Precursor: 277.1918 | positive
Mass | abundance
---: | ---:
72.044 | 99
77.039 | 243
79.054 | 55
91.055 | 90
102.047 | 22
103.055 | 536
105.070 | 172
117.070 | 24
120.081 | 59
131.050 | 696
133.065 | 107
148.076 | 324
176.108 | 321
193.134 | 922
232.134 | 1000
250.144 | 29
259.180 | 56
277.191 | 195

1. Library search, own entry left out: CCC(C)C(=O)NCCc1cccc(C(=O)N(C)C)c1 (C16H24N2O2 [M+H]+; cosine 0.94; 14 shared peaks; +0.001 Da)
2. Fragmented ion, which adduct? [M+H-H2O]+
3. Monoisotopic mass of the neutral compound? 294.1943
4. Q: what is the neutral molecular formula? C16H26N2O3
5. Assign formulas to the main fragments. 232.134 C14H18NO2+; 193.134 C11H17N2O+; 148.076 C9H10NO+
6. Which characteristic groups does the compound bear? amide, lactam, methoxy
7. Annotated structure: COC1CCCCN(CC(=O)N2CCC(C)=C(C)C2)C1=O
8. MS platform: Bruker timsTOF Pro 2
9. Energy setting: stepped 20/40/60 eV
10. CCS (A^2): 163.4
